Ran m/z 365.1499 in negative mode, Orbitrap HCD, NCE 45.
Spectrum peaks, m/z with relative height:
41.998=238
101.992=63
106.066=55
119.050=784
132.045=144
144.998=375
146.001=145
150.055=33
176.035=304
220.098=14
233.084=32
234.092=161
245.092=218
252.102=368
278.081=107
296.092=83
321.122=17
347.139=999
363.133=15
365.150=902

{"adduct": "[M-H]-", "formula": "C21H22N2O4", "smiles": "Cc1c(NC(=O)c2ccc3c(c2)CCO3)cccc1C(=O)N1CCOCC1"}
